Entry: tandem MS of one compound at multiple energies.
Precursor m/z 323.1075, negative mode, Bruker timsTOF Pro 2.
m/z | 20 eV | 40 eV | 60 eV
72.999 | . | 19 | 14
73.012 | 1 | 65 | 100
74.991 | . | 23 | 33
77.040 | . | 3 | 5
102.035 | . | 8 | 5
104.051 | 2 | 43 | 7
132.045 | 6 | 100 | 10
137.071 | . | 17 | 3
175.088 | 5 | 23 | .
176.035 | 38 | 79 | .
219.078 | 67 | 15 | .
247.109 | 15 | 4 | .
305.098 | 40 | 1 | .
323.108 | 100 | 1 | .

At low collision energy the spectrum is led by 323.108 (C15H19N2O4S-); at high energy, 73.012 (C3H5S-) takes over.
1. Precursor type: [M-H]-
2. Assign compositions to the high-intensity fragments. 305.098 C15H17N2O3S-, 247.109 C13H15N2O3-, 219.078 C11H11N2O3-, 176.035 C9H6NO3-, 175.088 C10H11N2O-, 132.045 C8H6NO-, 104.051 C7H6N-, 74.991 C2H3OS-
3. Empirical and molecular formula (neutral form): C15H20N2O4S
4. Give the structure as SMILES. CC1CN(C(=O)NCc2cccc(C(=O)O)c2)CCS(=O)C1
5. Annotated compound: 3-{[(6-methyl-1-oxo-1lambda4,4-thiazepane-4-carbonyl)amino]methyl}benzoic acid
